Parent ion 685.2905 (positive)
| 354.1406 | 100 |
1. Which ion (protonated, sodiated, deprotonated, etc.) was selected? [2M+Na]+
2. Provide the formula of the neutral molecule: C18H19F2N3O
3. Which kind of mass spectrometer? Bruker timsTOF Pro 2
4. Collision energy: 40 eV
5. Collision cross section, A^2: 241.5
